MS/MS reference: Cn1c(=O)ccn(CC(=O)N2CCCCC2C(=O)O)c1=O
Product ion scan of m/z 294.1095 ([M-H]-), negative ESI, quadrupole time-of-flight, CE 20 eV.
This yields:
99.020 12;
125.036 59 C5H5N2O2-;
128.072 13 C6H10NO2-;
193.098 60;
207.114 8;
250.119 67 C12H16N3O3-;
276.098 17 C13H14N3O4-;
294.109 100 C13H16N3O5-
